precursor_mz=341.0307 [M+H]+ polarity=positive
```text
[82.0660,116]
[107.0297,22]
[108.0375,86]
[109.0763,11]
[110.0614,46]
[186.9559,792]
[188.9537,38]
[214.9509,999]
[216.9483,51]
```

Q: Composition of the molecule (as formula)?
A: C14H14BrFN2O2
Q: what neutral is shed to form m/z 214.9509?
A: C6H10N2O
Q: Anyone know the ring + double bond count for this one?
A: 8
Q: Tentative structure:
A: CCc1nc(CNC(=O)c2cc(F)cc(Br)c2C)co1
Q: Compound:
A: 3-bromo-N-[(2-ethyl-1,3-oxazol-4-yl)methyl]-5-fluoro-2-methylbenzamide
Q: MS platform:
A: Bruker timsTOF Pro 2
Q: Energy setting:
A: 40 eV
